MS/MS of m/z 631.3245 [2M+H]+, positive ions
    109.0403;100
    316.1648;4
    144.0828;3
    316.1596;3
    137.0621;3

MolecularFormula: C17H21N3O3. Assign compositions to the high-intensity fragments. 316.1648 C17H22N3O3+; 144.0828 C10H10N+; 109.0403 C5H5N2O+. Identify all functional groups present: amide, methoxy, benzene ring, pyrazole. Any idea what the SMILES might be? COc1cc2c(cc1OC)CCN(C(=O)c1cnn(C)c1)CC2. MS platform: Bruker timsTOF Pro 2. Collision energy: 60 eV. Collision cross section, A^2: 239.2.
